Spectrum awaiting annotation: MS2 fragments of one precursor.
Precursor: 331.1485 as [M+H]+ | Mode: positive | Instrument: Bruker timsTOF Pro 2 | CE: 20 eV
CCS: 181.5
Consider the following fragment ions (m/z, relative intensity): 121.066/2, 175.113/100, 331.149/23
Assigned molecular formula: C18H22N2O2S. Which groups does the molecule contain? amide; methoxy; benzene ring; thiazole. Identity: 1-(4-methoxyphenyl)-N-[(4-methyl-1,3-thiazol-2-yl)methyl]cyclopentane-1-carboxamide. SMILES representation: COc1ccc(C2(C(=O)NCc3nc(C)cs3)CCCC2)cc1.
